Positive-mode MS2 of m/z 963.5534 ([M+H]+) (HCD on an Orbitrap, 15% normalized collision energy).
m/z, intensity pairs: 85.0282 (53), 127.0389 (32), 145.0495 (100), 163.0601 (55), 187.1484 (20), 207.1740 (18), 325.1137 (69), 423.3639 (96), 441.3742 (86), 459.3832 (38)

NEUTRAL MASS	962.5450
PRECURSOR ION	C48H83O19+
FORMULA	C48H82O19
RDBE	8
CLASS	Lipids and lipid-like molecules > Steroids and steroid derivatives > Steroidal glycosides
GROUPS	alcohol; glycoside; steroid-type tetracycle
SMILES	CC(CCC(OC1OC(COC2OC(CO)C(O)C(O)C2O)C(O)C(O)C1O)C(C)(C)O)C1CCC2(C)C3CC=C4C(CCC(OC5OC(CO)C(O)C(O)C5O)C4(C)C)C3(C)C(O)CC12C
NAME	Mogroside III
REPORTED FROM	Siraitia grosvenorii
